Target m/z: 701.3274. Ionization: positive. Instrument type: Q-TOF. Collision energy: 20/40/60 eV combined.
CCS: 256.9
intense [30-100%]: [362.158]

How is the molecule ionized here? [2M+Na]+
So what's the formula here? C18H21N5O2
